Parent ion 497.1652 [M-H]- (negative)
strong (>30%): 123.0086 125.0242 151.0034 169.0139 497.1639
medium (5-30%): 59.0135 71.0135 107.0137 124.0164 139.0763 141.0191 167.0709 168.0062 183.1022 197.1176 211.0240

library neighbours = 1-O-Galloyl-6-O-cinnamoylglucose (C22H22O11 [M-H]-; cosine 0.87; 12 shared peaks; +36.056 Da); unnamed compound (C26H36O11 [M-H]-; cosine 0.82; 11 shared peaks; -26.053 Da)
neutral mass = 498.1737
formula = C23H30O12
precursor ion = C23H29O12-
diagnostic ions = 169.0139 = gallate; 59.0135 = acetate or sugar cross-ring ion
class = Lipids and lipid-like molecules / Saccharolipids
np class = Shikimates and Phenylpropanoids; Phenolic acids (C6-C1); Gallotannins
smiles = c1(OC2OC(COC(=O)C3=CCC(C(C)(C)O)CC3)C(O)C(O)C2O)c(O)cc(C(=O)O)cc1O
instrument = Orbitrap ID-X
collision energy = NCE 20/45/60 merged
